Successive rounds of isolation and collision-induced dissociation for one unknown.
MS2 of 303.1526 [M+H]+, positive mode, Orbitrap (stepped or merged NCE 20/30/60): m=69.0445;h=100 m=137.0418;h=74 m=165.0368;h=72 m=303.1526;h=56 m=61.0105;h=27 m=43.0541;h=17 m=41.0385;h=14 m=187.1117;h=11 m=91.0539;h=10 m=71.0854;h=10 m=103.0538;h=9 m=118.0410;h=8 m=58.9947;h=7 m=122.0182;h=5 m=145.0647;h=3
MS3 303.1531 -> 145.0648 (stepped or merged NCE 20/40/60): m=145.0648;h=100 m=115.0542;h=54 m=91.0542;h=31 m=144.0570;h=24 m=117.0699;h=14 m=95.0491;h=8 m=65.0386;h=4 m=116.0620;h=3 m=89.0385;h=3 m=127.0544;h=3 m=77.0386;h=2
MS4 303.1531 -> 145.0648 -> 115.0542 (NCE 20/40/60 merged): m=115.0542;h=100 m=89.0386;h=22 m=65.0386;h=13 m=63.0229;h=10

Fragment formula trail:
C17H23N2OS+ -(C7H14N2S)-> C10H9O+ -(CH2O)-> C9H7+
Question: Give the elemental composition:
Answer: C17H22N2OS
Question: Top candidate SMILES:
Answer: CCCCCOc1ccccc1C(=CSC)n1ccnc1
Question: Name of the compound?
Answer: Neticonazole
